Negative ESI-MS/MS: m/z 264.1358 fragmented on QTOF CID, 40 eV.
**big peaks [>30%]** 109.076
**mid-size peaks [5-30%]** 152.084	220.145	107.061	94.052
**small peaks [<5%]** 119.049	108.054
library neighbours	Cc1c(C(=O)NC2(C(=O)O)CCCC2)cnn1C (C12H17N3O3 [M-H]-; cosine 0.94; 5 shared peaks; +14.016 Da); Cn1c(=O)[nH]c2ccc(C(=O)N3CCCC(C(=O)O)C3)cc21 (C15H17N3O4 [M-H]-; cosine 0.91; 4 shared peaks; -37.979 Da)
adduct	[M-H]-
formula	C13H19N3O3
precursor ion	C13H18N3O3-
fragments	220.145 C12H18N3O-; 152.084 C7H10N3O-; 109.076 C6H9N2-
neutral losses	CO2 (carbon dioxide) to 220.145
smiles	Cc1nn(C)c(C)c1C(=O)N1CCC(C)(C(=O)O)C1
